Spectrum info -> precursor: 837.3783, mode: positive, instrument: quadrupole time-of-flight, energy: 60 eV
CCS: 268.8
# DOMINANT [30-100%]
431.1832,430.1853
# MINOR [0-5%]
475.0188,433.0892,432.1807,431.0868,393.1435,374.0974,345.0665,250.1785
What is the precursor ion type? [2M+Na]+. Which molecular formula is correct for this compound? C20H24F3N5O.
